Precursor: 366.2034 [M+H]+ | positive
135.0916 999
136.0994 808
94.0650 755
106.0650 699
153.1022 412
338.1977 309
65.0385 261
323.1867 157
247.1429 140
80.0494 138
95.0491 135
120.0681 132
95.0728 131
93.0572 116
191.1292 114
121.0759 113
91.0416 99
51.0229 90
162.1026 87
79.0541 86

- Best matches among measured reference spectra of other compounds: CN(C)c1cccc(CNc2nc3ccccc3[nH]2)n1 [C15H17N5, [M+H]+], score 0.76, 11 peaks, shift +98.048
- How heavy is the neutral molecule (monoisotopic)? 365.1964
- Formula: C19H23N7O
- What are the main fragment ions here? 136.0994 C8H12N2+; 135.0916 C8H11N2+; 94.0650 C6H8N+
- Enter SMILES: Cc1nnnn1C(Cc1ccccc1)C(=O)NCc1cccc(N(C)C)n1
- Instrument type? Orbitrap ID-X, MSn scans merged into one pseudo-MS2
- Collision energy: stepped or merged NCE 20/30/40/60
